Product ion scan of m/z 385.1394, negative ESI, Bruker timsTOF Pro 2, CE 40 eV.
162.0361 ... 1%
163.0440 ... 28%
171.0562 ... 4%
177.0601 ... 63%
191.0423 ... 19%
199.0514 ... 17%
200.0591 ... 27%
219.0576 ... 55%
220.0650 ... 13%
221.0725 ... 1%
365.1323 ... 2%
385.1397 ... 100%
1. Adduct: [M-H]-
2. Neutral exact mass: 386.1464
3. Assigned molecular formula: C21H23FN2O2S
4. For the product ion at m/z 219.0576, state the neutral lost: C10H14S
5. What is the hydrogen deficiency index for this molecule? 11
6. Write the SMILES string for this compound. O=C1CCc2cc(C(=O)NCC3(c4cccs4)CCCCC3)c(F)cc2N1
7. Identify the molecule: 7-fluoro-2-oxo-N-{[1-(thiophen-2-yl)cyclohexyl]methyl}-1,2,3,4-tetrahydroquinoline-6-carboxamide
